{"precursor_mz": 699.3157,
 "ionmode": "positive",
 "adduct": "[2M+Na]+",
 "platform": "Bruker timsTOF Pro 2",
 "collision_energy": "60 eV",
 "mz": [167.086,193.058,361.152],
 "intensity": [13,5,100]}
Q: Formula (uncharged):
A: C20H22N2O3
Q: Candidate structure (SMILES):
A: O=C(COC(c1ccccc1)c1ccccc1)NC1CCCNC1=O
Q: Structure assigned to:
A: 2-(diphenylmethoxy)-N-(2-oxopiperidin-3-yl)acetamide
